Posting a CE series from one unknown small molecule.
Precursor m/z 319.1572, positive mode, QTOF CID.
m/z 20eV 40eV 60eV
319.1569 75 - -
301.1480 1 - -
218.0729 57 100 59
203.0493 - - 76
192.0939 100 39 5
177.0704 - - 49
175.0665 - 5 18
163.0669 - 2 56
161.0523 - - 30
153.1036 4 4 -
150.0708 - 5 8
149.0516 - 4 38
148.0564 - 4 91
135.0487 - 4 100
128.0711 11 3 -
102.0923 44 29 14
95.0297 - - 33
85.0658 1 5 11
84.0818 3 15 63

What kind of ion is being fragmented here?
[M+H]+
Suggest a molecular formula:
C16H19FN4O2
Name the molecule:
N-[5-(4-fluorophenyl)-1-methyl-1H-pyrazol-3-yl]-2-(hydroxymethyl)pyrrolidine-1-carboxamide
In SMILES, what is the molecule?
Cn1nc(NC(=O)N2CCCC2CO)cc1-c1ccc(F)cc1
